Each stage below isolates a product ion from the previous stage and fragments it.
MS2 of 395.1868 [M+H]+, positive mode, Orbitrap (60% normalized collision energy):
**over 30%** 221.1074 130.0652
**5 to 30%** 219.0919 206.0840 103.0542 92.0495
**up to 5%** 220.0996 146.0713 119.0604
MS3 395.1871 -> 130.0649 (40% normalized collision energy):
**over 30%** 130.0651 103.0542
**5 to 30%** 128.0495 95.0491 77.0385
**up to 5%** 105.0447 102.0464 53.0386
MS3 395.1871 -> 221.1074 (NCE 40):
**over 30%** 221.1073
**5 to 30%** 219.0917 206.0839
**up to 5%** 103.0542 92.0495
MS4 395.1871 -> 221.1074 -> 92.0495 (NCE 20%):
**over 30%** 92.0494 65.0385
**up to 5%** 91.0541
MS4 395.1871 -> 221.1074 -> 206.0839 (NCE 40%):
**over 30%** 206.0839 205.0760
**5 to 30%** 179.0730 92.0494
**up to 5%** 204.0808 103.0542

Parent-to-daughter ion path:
C25H23N4O+ -(C16H15N3O)-> C9H8N+
C25H23N4O+ -(C10H10N2O)-> C15H13N2+ -(CH3)-> C14H10N2+
Q: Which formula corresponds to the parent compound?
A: C25H22N4O
Q: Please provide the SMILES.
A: O=C(Cn1ccc2ccccc21)NC(Cc1ccccc1)c1nc2ccccc2[nH]1
